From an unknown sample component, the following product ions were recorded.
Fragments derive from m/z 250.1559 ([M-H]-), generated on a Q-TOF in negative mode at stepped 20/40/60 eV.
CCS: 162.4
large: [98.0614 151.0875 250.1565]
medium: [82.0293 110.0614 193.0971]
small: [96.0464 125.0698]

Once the [M-H]- adduct is accounted for, M = 250.1559 + 1.0073 = 251.1632 Da.
Filtering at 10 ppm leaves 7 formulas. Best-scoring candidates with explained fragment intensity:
C13H21N3O2 -0.8 ppm, 98%
C8H22ClN7 +2.6 ppm, 61%
C10H22FN3O3 -5.3 ppm, 29%
C11H26NO3P -7.4 ppm, 74%
C9H17N9 +9.9 ppm, 68%
m/z 193.0971 unexplained by C11H26NO3P; explained by C13H21N3O2 as C10H13N2O2-.
The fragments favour C13H21N3O2 (-0.8 ppm; RDBE 5).
Main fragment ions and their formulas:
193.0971 C10H13N2O2-, loss of C3H7N
151.0875 C8H11N2O-, loss of C5H9NO
110.0614 C6H8NO-, loss of C7H12N2O
98.0614 C5H8NO-, loss of C8H12N2O
96.0464 C5H6NO-, loss of C8H14N2O
82.0293 C4H4NO-, loss of C9H16N2O
Formula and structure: C13H21N3O2; O=C(CN(CC(=O)NC1CC1)C1CC1)NC1CC1
